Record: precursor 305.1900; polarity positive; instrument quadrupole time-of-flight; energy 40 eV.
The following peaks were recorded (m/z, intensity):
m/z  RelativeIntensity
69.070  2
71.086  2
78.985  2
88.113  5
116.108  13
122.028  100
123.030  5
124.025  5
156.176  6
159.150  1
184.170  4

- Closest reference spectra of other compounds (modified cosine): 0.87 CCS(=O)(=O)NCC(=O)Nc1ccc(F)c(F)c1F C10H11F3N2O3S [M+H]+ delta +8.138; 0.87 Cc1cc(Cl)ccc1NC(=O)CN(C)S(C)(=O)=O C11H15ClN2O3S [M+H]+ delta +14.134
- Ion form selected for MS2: [M+H]+
- Assigned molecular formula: C14H28N2O3S
- Give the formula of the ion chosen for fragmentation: C14H29N2O3S+
- Compound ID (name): N-cyclopentyl-N-(3-methylbutyl)-2-(N-methylmethanesulfonamido)acetamide
- Structure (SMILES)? CC(C)CCN(C(=O)CN(C)S(C)(=O)=O)C1CCCC1
